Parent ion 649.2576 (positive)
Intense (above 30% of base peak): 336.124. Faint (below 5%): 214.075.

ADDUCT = [2M+Na]+
FORMULA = C16H16FN5O
SMILES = Cc1cc(CC(=O)Nc2cc(C)n(-c3cccc(F)c3)n2)n[nH]1
NAME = N-[1-(3-fluorophenyl)-5-methyl-1H-pyrazol-3-yl]-2-(5-methyl-1H-pyrazol-3-yl)acetamide
INSTRUMENT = Bruker timsTOF Pro 2
COLLISION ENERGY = 20/40/60 eV combined
CCS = 246.6
